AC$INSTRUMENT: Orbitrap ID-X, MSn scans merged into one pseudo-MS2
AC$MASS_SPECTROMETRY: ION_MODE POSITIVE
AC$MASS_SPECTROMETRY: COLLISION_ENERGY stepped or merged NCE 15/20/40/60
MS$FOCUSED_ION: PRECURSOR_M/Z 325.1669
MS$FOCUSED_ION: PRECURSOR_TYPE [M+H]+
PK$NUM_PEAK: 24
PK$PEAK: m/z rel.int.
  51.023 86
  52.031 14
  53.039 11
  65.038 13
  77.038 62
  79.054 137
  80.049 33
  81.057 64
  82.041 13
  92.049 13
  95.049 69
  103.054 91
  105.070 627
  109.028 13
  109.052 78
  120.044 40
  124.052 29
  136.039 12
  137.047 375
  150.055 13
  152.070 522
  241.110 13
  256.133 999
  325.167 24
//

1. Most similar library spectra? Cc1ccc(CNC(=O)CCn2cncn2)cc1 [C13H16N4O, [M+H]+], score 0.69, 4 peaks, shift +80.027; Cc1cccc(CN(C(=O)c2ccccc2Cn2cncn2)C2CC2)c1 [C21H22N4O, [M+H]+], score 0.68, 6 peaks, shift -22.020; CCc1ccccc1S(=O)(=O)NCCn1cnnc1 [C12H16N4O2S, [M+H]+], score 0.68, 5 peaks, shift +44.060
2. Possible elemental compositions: C11H20N10S (+1.0 ppm), C18H20N4O2 (+3.1 ppm), C14H28O6S (-3.2 ppm), C12H22F2N4O4 (-4.0 ppm); 17 CHNOPSFCl formulas within 5 ppm
3. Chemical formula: C18H20N4O2
4. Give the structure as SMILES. COc1cc(CNn2cnnc2)ccc1OCCc1ccccc1
